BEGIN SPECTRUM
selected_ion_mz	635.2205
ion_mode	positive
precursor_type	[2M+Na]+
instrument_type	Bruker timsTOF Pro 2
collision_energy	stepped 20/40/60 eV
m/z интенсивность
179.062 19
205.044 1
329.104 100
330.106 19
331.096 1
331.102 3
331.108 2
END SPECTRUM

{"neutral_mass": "306.1150", "fragments": "179.062 C7H12N2NaS+", "formula": "C14H18N4O2S", "name": "1-(2-methoxypyridin-3-yl)-3-[2-(5-methyl-1,3-thiazol-2-yl)propan-2-yl]urea", "smiles": "COc1ncccc1NC(=O)NC(C)(C)c1ncc(C)s1"}
